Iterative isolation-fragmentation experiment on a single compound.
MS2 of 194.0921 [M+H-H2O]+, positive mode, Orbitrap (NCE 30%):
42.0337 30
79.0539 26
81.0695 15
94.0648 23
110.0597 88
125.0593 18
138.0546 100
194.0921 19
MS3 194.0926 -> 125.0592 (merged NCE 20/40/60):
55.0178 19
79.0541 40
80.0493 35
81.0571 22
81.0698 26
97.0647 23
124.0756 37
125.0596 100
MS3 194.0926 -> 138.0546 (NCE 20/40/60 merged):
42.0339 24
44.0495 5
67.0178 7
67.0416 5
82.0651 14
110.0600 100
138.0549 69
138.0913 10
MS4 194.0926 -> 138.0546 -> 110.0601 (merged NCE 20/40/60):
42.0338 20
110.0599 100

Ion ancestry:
C9H12N3O2+ -(C2H4N2)-> C7H8NO2+ -(CO)-> C6H8NO+
1. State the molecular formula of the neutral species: C9H13N3O3
2. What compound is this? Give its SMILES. n1nc(C2OCCCC2C(=O)O)cn1C
